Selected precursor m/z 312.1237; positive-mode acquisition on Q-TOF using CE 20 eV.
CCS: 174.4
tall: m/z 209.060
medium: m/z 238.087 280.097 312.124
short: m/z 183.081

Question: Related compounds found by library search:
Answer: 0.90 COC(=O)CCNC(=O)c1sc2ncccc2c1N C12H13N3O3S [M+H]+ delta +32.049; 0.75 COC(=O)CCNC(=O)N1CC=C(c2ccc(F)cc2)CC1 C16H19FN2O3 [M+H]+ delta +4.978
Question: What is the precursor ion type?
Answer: [M+H]+
Question: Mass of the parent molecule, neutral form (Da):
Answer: 311.1158
Question: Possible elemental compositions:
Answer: C11H14F5N5 (-1.6 ppm), C18H17NO4 (+2.1 ppm), C19H13N5 (-2.2 ppm), C8H18FN7O3S (-3.7 ppm), C10H22ClN5O2S (-5.9 ppm); 43 CHNOPSFCl formulas within 10 ppm
Question: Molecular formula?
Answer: C18H17NO4
Question: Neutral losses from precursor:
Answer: CH4O (methanol) to 280.097
Question: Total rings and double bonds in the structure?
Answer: 11
Question: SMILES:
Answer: COC(=O)CCNC(=O)c1oc2c(ccc3ccccc32)c1C
Question: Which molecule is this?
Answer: methyl 3-({3-methylnaphtho[1,2-b]furan-2-yl}formamido)propanoate
